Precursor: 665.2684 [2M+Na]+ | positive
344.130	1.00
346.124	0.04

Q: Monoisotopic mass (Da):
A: 321.1399
Q: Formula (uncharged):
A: C17H23NO3S
Q: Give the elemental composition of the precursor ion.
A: C34H46N2NaO6S2+
Q: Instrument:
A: Bruker timsTOF Pro 2
Q: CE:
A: 20 eV
Q: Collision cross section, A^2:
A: 259.2
